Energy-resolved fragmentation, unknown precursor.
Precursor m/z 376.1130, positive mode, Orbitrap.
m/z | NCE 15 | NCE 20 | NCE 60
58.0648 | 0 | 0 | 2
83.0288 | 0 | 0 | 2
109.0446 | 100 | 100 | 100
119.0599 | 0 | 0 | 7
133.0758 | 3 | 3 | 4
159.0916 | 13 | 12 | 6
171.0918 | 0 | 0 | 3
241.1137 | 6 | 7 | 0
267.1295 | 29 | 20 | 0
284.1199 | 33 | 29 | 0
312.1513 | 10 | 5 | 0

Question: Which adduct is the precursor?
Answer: [M+H]+
Question: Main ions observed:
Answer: 284.1199 C16H15FN3O+; 159.0916 C10H11N2+; 109.0446 C7H6F+
Question: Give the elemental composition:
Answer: C18H18FN3O3S
Question: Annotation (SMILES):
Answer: O=C(CN1c2ccccc2N(C2CC2)S1(=O)=O)NCc1ccc(F)cc1
